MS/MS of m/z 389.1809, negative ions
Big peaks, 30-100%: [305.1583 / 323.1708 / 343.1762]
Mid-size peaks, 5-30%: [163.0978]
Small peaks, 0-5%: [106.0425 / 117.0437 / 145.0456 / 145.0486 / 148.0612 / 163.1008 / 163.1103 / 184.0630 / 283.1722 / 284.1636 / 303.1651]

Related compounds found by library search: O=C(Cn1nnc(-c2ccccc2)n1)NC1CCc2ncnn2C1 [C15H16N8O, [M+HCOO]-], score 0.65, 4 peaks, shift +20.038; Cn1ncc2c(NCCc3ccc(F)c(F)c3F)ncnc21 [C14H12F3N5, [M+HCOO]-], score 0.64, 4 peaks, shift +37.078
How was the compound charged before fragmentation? [M+HCOO]-
Formulas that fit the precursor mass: C16H23F3N4O (+0.9 ppm), C11H21FN10O2 (-1.7 ppm), C10H28N6O5S (-4.3 ppm), C12H30Cl2N6O (-9.1 ppm); 46 CHNOPSFCl formulas within 10 ppm
Which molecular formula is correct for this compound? C16H23F3N4O
Best-matching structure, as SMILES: C1CCC(C(F)(F)F)CC1(O)CNc1cc(N2CCCC2)ncn1
Instrument: Bruker timsTOF Pro 2
Collision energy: stepped 20/40/60 eV
CCS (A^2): 192.0
